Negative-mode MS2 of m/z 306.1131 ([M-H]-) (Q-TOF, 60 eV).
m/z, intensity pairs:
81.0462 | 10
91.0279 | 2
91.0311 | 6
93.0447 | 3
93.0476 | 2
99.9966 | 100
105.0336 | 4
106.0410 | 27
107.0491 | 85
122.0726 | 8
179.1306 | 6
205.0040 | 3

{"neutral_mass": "307.1200", "formula": "C14H18ClN5O", "smiles": "CCN1CCN(C(=O)c2cc(Cl)c[nH]2)CC1c1ncc[nH]1"}
